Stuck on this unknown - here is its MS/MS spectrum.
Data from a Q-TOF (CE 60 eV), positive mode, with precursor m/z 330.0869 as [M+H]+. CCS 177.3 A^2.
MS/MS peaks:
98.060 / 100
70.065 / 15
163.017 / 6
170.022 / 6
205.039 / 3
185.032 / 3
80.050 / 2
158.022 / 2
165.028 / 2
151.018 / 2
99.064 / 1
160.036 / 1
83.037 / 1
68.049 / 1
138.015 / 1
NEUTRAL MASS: 329.0787
PRECURSOR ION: C14H12F4N3O2+
FRAGMENTS: 163.017 C7H3F4+; 98.060 C5H8NO+; 70.065 C4H8N+
DIAGNOSTIC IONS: 70.065 = pyrrolinium (proline/pyrrolidine immonium)
FORMULA: C14H11F4N3O2
RDBE: 9
GROUPS: lactam, benzene ring, trifluoromethyl, aryl fluoride
SMILES: CN1CC(c2nc(-c3ccc(C(F)(F)F)cc3F)no2)CC1=O
